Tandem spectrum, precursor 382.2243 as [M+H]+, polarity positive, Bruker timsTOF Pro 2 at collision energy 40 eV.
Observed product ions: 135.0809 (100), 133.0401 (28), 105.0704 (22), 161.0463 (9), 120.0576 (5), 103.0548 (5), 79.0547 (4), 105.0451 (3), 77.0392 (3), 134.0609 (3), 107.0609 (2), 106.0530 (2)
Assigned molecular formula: C21H27N5O2. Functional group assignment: amide; methoxy; benzene ring; pyridine. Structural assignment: COc1ccc(CCN(CC(C)(C)C)C(=O)c2cnc3c(c2)nnn3C)cc1.
